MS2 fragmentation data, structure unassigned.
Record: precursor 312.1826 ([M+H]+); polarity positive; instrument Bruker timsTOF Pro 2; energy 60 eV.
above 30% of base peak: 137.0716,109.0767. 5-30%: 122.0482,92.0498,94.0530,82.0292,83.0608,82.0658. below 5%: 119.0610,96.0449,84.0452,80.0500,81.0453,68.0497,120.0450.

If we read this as [M+H]+, the neutral should be 312.1826 - 1.0073 = 311.1753 Da.
For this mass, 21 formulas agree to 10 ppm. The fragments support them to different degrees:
C14H22FN5O2 -1.4 ppm, 100%
C17H21N5O +2.3 ppm, 100%
C15H26N3O2P -3.0 ppm, 100%
Tie-break: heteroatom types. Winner C17H21N5O (+2.3 ppm, RDBE 10); runner-up C14H22FN5O2 needs more element kinds.
Fragment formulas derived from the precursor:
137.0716 C7H9N2O+, loss of C10H13N3
119.0610 C7H7N2+, loss of C10H15N3O
109.0767 C6H9N2+, loss of C11H13N3O
94.0530 C5H6N2+, loss of C12H16N3O
92.0498 C6H6N+, loss of C11H16N4O
83.0608 C4H7N2+, loss of C13H15N3O
Interpreted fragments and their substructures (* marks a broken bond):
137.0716 *C(=O)c1cn(C)nc1CC
109.0767 *c1cn(C)nc1CC
83.0608 *c1cn(C)nc1*
The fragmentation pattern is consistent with n1(C)cc(C(=O)Nc2nc3cc(C)ccc3n2CC)c(CC)n1, formula C17H21N5O.
